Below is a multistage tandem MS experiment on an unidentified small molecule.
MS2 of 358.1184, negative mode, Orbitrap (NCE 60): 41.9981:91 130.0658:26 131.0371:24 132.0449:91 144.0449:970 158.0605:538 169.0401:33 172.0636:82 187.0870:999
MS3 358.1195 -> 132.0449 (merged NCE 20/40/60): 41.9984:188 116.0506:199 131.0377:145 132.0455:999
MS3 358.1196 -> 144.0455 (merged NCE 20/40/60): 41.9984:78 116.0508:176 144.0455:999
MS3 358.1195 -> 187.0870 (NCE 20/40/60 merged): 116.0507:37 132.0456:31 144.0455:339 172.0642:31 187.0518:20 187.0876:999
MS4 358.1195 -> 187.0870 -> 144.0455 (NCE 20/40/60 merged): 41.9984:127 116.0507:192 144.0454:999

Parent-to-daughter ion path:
C21H16N3O3- -(C13H10N2O2)-> C8H6NO-
C21H16N3O3- -(C12H10N2O2)-> C9H6NO-
C21H16N3O3- -(C10H5NO2)-> C11H11N2O- -(C2H5N)-> C9H6NO-
- Ion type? [M-H]-
- Which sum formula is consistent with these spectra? C21H17N3O3
- Structure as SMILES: O=C(c1c[nH]c(=O)c2ccccc12)N1CCC2(C1)C(=O)Nc1ccccc12
